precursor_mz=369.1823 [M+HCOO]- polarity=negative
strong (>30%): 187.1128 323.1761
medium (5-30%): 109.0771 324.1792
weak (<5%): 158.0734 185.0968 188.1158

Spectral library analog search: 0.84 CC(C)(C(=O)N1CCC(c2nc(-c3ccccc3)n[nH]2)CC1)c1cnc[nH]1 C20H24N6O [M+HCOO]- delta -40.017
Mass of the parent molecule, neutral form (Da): 324.1838
From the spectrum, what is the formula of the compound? C20H24N2O2
Calculated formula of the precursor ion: C21H25N2O4-
Groups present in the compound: amide; benzene ring
Molecular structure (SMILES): c1ccc(CCNC(=O)C2CC23CCOc2cc(C)c(C)cc23)[nH]1
Instrument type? Bruker timsTOF Pro 2
CE: stepped 20/40/60 eV
CCS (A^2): 190.6
